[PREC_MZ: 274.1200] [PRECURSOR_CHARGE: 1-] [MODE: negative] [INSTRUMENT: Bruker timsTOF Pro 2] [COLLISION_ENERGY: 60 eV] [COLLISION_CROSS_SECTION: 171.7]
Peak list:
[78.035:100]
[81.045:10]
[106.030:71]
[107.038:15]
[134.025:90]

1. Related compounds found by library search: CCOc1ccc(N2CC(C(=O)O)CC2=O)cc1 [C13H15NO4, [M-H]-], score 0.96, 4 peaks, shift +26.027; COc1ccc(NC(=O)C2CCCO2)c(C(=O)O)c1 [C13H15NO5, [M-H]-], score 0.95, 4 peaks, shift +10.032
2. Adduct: [M-H]-
3. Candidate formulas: C14H17N3O3 (+1.0 ppm), C12H22NO4P (-5.0 ppm), C12H14FN7 (-8.0 ppm); 17 CHNOPSFCl formulas within 10 ppm
4. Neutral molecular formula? C14H17N3O3
5. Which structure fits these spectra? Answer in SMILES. COc1ccc(NC(=O)Cn2cc(CCO)cn2)cc1
